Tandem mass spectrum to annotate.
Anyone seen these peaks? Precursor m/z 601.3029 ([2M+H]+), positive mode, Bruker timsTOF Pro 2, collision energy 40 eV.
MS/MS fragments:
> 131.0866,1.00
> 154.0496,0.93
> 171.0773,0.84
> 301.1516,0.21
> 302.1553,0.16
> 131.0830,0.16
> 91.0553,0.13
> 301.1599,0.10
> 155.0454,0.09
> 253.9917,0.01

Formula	C17H20N2O3
Smiles	O=C(CCN1C(=O)CCC1=O)NC1(c2ccccc2)CCC1
Name	3-(2,5-dioxopyrrolidin-1-yl)-N-(1-phenylcyclobutyl)propanamide
